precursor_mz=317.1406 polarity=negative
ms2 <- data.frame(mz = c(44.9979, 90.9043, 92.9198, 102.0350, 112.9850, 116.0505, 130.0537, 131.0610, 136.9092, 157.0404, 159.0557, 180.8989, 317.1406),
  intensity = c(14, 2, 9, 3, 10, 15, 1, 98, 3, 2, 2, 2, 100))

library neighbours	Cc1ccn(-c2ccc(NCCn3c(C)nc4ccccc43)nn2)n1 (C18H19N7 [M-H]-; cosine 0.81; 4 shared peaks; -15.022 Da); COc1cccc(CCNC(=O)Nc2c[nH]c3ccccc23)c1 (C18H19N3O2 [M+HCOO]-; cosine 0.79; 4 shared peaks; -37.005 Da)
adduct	[M-H]-
neutral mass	318.1481
formula	C19H18N4O
groups	urea, benzene ring, indole
smiles	O=C(NCCn1ccc2ccccc21)Nc1c[nH]c2ccccc12
instrument	Orbitrap ID-X, MSn scans merged into one pseudo-MS2
collision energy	merged NCE 20/30/40/45/60
